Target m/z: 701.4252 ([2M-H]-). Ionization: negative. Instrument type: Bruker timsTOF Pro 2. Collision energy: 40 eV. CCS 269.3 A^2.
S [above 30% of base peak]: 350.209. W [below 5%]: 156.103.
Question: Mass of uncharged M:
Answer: 351.2158
Question: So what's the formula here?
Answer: C18H29N3O4
Question: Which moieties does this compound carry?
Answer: carboxylic acid; amide; piperidine
Question: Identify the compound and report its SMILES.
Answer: c1(C(C)(C)C)noc(CCCC(=O)N2CCCC(CCC(=O)O)C2)n1
